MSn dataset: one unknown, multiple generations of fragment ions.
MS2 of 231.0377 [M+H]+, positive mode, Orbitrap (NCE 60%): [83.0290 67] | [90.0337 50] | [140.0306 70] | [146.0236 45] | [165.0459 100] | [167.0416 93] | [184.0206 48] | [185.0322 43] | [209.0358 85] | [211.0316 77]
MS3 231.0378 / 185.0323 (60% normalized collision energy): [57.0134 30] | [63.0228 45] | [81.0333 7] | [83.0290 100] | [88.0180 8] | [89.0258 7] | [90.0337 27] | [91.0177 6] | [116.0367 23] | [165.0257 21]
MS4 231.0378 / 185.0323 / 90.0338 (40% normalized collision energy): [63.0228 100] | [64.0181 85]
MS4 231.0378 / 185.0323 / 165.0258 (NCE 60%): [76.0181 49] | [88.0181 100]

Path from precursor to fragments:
C9H6F3N2O2+, minus CH2O2 gives C8H4F3N2+, minus FH gives C8H3F2N2+
Question: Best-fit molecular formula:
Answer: C9H5F3N2O2
Question: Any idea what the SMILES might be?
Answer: [nH]1c(C(F)(F)F)nc2ccc(C(=O)O)cc12
